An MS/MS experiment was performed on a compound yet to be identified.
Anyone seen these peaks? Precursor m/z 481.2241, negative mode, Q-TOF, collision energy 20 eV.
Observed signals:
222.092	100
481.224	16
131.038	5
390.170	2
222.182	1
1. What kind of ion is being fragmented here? [M-H]-
2. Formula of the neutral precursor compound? C29H30N4O3
3. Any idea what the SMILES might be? O=C(NCC(=O)N1CCN(Cc2ccccc2)CC1)C1c2ccccc2C(=O)N1Cc1ccccc1
